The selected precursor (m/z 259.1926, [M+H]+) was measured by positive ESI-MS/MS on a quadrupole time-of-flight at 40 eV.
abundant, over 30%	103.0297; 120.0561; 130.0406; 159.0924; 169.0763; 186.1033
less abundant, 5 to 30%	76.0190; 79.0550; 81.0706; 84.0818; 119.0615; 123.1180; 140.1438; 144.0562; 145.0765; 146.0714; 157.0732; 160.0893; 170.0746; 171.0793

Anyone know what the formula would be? C15H22N4
Translate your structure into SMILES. CC1(C)CC(Nc2ncccc2C#N)CC(C)(C)N1
